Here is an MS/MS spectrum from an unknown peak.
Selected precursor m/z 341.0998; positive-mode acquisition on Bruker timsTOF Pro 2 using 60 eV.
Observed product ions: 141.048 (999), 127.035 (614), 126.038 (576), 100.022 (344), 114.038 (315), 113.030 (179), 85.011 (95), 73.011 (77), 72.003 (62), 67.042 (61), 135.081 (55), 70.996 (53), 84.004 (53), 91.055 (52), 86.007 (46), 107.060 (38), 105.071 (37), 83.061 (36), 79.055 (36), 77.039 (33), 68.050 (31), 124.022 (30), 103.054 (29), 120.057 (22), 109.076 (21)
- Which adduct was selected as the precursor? [M+H]+
- Formula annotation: C15H20N2O3S2
- Anyone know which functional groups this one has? methoxy, sulfonamide, benzene ring, thiazole
- Suggested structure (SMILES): COc1cc(C)c(S(=O)(=O)NCc2sc(C)nc2C)cc1C
